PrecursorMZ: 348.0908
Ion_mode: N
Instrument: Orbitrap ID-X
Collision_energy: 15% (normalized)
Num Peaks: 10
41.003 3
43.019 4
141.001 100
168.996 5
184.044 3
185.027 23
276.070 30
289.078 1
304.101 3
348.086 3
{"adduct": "[M-H]-", "formula": "C17H19NO5S", "smiles": "CCOc1ccc(S(=O)(=O)N(C)Cc2ccccc2)cc1C(=O)O"}
